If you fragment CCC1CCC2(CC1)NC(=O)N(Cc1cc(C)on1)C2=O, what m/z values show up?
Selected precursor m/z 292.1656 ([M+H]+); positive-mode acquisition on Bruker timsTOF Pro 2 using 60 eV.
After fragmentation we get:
Large, over 30%: m/z 79.056 [C6H7+]	81.071 [C6H9+]	109.102 [C8H13+]	126.129 [C8H16N+]	138.129 [C9H16N+]
Medium, 5 to 30%: m/z 67.056 [C5H7+]	77.040 [C6H5+]	82.067 [C5H8N+]	85.041 [C3H5N2O+]	91.055 [C7H7+]	93.071 [C7H9+]	96.045 [C5H6NO+]	96.082 [C6H10N+]	107.087 [C8H11+]	108.082 [C7H10N+]	110.098 [C7H12N+]
Collision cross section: 170.4
